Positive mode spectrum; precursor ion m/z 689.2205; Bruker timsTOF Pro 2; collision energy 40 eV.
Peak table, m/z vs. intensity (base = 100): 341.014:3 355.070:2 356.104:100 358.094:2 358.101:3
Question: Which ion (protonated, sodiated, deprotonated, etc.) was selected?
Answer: [2M+Na]+
Question: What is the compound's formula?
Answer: C16H19N3O3S
Question: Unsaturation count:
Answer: 9
